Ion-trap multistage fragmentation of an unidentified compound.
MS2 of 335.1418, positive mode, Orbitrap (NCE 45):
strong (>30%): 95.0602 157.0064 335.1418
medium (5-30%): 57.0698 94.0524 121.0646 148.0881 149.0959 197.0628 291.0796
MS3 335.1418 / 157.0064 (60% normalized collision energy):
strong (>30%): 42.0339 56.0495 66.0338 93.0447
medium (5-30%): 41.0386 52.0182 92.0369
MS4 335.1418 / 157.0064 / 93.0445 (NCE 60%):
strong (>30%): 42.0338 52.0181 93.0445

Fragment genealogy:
C17H23N2O3S+, minus C12H18O gives C5H5N2O2S+, minus O2S gives C5H5N2+
1. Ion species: [M+H]+
2. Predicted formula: C17H22N2O3S
3. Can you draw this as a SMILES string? CCOc1ccc(C(C)(C)C)cc1S(=O)(=O)Nc1ccncc1
